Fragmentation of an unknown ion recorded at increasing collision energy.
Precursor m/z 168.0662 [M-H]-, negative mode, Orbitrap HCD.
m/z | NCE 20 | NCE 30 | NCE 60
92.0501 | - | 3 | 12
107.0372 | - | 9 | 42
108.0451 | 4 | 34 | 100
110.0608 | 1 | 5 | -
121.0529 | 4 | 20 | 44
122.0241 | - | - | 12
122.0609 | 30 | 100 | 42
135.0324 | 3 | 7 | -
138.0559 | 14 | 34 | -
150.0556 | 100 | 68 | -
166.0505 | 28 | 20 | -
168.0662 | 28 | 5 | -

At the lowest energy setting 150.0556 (C8H8NO2-) is the base peak; at the highest, 108.0451 (C6H6NO-) is.
{"fragments": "150.0556 C8H8NO2-, 138.0559 C7H8NO2-, 122.0609 C7H8NO-, 122.0241 C6H4NO2-, 121.0529 C7H7NO-, 108.0451 C6H6NO-, 107.0372 C6H5NO-, 92.0501 C6H6N-", "formula": "C8H11NO3", "np_class": "Alkaloids > Nicotinic acid alkaloids", "name": "pyridoxine", "smiles": "Cc1ncc(CO)c(CO)c1O", "reported_from": "Homo sapiens, Escherichia coli"}
